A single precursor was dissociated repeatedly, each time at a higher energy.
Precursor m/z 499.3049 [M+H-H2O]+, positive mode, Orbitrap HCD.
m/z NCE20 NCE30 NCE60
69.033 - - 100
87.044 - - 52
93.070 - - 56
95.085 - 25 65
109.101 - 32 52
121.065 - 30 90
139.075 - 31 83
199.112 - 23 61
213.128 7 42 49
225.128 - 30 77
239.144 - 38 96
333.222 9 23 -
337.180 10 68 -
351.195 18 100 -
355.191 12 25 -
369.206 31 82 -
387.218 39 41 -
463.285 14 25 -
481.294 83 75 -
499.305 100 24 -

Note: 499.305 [C30H43O6+] is the top peak at low CE, replaced by 69.033 [C4H5O+] once the energy is high.
fragments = 481.294 C30H41O5+, 463.285 C30H39O4+, 387.218 C23H31O5+, 369.206 C23H29O4+, 355.191 C22H27O4+, 351.195 C23H27O3+, 337.180 C22H25O3+, 333.222 C24H29O+
formula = C30H44O7
name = Ganoderic acid B
smiles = CC(CC(=O)CC(C)C1CC(=O)C2(C)C3=C(C(=O)CC12C)C1(C)CCC(O)C(C)(C)C1CC3O)C(=O)O
reported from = Ganoderma lucidum, Ganoderma sinense
